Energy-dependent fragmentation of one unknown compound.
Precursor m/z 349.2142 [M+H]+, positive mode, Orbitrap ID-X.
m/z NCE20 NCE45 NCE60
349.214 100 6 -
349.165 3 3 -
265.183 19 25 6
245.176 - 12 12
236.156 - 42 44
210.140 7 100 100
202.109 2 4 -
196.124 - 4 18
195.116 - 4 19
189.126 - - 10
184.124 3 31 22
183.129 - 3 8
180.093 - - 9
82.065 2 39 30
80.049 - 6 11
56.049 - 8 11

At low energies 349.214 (C17H26FN6O+) dominates the spectrum; 210.140 (C11H17FN3+) does so at high energies.
Which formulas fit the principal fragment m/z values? 265.183 C14H22FN4+, 245.176 C14H21N4+, 236.156 C13H19FN3+, 210.140 C11H17FN3+, 196.124 C10H15FN3+, 184.124 C9H15FN3+, 82.065 C5H8N+, 80.049 C5H6N+. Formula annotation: C17H25FN6O. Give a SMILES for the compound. Cc1nc(CN2CCN(c3nc(C(C)(C)C)nc(C)c3F)CC2)no1.
